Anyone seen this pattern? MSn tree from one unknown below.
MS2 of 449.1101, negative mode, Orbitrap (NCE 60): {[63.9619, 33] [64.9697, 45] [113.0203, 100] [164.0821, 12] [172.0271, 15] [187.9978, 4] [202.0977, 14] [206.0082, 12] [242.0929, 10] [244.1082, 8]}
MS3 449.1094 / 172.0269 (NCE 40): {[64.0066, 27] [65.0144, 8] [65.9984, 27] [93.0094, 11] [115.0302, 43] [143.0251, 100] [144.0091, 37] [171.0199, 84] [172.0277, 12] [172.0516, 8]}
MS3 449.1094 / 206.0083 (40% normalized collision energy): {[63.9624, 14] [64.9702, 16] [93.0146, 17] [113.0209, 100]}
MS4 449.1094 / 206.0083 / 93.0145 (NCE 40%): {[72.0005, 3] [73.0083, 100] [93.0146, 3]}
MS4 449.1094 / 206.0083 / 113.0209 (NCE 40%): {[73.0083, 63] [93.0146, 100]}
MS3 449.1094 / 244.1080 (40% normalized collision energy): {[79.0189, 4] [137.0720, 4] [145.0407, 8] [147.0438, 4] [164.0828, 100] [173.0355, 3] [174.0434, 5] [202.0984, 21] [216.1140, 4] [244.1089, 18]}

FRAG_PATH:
C20H19F2N4O4S-, minus C7H5F2NO2S gives C13H14N3O2-
1. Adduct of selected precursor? [M-H]-
2. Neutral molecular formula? C20H20F2N4O4S
3. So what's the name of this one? N-[(2,5-DIFLUOROPHENYL)METHYL]-2-METHYL-5-[4-(PYRROLIDINE-1-CARBONYL)-1H-PYRAZOL-5-YL]FURAN-3-SULFONAMIDE
4. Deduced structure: Cc1oc(-c2[nH]ncc2C(=O)N2CCCC2)cc1S(=O)(=O)NCc1cc(F)ccc1F
